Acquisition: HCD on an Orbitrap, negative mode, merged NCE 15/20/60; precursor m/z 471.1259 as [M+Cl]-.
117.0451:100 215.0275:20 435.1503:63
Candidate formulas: C23H24N4O3S (-0.9 ppm), C15H26ClFN8O2S (-1.6 ppm), C24H30Cl2O3 (-1.6 ppm), C23H27ClF2N2S (+3.1 ppm); 107 CHNOPSFCl formulas within 5 ppm. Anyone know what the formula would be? C23H24N4O3S. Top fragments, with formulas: 435.1503 C23H23N4O3S-. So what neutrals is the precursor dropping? ClH (hydrogen chloride) to 435.1503. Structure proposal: c1(Nc2ccccc2)nc(CC(=O)N2CCN(Cc3ccc4c(c3)OCO4)CC2)cs1.
